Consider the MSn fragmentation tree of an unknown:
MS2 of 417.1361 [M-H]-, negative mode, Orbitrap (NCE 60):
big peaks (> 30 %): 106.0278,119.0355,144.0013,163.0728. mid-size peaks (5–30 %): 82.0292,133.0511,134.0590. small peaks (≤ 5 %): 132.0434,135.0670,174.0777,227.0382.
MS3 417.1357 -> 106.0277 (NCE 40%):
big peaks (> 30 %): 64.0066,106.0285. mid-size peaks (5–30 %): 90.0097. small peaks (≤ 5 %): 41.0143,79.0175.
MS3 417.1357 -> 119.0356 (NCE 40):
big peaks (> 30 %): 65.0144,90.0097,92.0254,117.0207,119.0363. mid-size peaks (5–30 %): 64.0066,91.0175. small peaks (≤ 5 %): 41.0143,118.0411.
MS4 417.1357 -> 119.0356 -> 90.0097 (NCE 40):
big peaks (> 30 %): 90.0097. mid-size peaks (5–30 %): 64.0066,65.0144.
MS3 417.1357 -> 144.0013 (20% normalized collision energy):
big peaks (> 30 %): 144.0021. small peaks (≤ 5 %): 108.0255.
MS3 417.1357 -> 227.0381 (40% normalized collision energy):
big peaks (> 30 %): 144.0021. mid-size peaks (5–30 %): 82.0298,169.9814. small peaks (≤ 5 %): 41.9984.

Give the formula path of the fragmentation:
C18H19ClFN8O- -(C13H16ClFN4O)-> C5H3N4- -(CH3N)-> C4N3-
C18H19ClFN8O- -(C12H15N7O)-> C6H4ClFN-
formula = C18H20ClFN8O
smiles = CCn1nnc2c(N3CCN(CC(=O)Nc4ccc(F)c(Cl)c4)CC3)ncnc21
